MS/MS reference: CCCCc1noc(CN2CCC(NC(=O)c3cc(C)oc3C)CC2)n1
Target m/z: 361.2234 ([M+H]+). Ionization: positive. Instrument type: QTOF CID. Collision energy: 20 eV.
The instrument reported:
123.0449(9.5) = C7H7O2+, 192.1027(18.0) = C11H14NO2+, 235.1448(100.0) = C13H19N2O2+, 361.2243(22.5) = C19H29N4O3+
CCS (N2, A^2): 195.5
